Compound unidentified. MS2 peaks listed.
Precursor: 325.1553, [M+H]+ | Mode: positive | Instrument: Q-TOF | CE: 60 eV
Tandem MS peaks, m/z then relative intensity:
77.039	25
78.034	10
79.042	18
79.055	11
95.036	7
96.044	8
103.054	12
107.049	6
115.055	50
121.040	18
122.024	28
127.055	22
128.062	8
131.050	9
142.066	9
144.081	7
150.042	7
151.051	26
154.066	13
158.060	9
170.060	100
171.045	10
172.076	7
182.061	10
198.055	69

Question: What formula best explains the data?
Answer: C19H20N2O3
Question: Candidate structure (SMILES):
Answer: c1cc(Oc2ccccc2)c(C(=O)N2CC(C3CCOC3)C2)cn1
